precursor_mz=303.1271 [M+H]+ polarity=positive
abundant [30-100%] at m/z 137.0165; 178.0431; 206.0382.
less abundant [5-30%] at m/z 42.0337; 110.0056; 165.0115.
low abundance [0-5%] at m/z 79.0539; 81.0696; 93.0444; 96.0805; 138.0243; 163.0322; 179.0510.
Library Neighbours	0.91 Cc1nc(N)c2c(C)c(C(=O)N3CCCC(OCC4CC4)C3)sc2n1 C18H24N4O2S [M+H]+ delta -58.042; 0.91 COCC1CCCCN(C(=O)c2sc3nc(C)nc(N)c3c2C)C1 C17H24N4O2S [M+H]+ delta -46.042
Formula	C15H18N4OS
Fragments	206.0382 C9H8N3OS+; 179.0510 C8H9N3S+; 178.0431 C8H8N3S+; 42.0337 C2H4N+
Smiles	Cc1nc(N)c2c(C)c(C(=O)N3CCCC4CC43)sc2n1
Instrument	Orbitrap ID-X
Collision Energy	NCE 60
